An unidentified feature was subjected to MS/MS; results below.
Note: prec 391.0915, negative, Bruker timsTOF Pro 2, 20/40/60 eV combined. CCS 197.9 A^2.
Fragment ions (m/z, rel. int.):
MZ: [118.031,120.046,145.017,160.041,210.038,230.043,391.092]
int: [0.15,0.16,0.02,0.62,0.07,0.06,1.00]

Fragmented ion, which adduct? [M-H]-. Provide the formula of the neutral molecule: C19H15F3N2O4. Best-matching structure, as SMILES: CN1C(=O)c2ccc(C(=O)NCc3ccc(OCC(F)(F)F)cc3)cc2C1=O.
